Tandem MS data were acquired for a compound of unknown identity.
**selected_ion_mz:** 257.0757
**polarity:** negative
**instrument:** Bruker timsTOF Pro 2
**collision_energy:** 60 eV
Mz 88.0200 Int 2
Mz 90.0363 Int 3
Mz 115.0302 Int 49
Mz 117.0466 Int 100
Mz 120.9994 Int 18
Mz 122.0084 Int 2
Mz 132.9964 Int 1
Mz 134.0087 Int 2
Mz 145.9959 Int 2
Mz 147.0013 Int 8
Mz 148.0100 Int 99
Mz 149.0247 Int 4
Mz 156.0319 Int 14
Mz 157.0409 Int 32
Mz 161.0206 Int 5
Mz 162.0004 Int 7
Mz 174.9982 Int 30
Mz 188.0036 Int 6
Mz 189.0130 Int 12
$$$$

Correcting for [M-H]-, the parent compound comes out at 257.0757 + 1.0073 = 258.0830 Da.
27 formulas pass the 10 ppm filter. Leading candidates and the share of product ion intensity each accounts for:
C6H16ClFN6S 0.0 ppm, 90%
C14H14N2OS +1.1 ppm, 97%
C7H11FN8S +7.1 ppm, 84%
Most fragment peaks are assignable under C14H14N2OS, so it is kept (+1.1 ppm, RDBE 9).
Can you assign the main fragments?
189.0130 C9H5N2OS-, loss of C5H8
174.9982 C8H3N2OS-, loss of C6H10
162.0004 C8H4NOS-, loss of C6H9N
148.0100 C7H4N2S-, loss of C7H9O
147.0013 C7H3N2S-, loss of C7H10O
Best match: C#CCCCCC(=O)Nc1ccc2sncc2c1 [C14H14N2OS]
